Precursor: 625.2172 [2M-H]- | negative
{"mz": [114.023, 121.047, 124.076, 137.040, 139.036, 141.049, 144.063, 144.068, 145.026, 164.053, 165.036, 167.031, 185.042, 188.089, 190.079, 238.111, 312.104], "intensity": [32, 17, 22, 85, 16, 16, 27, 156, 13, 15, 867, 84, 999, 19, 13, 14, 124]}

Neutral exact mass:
313.1126
What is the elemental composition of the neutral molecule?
C15H17F2NO4
Detected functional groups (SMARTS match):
carboxylic acid, amide, benzene ring, morpholine, aryl fluoride
Resolved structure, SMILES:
O=C(O)CC1CN(C(=O)CCc2cc(F)ccc2F)CCO1
Instrument:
Bruker timsTOF Pro 2
Energy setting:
60 eV
CCS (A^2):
232.9
